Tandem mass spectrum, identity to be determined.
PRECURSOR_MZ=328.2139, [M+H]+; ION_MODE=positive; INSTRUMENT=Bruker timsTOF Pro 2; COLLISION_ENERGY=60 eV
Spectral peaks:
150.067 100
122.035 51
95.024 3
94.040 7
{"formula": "C18H25N5O", "smiles": "Cc1ccc(C(CNC(=O)c2cnn3c2NCCC3)N(C)C)cc1"}
